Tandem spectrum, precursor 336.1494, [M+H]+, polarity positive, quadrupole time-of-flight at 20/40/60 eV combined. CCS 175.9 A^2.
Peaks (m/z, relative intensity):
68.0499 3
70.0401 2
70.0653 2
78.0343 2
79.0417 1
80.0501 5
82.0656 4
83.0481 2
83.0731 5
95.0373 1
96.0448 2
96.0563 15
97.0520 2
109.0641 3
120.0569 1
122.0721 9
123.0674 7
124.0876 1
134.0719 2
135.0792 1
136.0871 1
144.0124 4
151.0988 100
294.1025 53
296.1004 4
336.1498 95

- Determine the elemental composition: C15H21N5O2S
- Molecular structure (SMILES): CC(C)n1cnnc1C1CCCN(S(=O)(=O)c2cccnc2)C1
